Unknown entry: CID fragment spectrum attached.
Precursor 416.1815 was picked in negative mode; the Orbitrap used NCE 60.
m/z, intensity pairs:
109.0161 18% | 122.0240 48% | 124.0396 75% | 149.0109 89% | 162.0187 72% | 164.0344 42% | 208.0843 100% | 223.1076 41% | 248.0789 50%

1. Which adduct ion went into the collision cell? [M-H]-
2. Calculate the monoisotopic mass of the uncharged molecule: 417.1900
3. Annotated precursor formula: C21H26N3O6-
4. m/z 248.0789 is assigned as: C12H12N2O4-
5. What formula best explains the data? C21H27N3O6
6. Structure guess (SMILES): COc1ccc(NC(=O)Cn2cc(OC)c(=O)cc2CN2CCOCC2)cc1OC
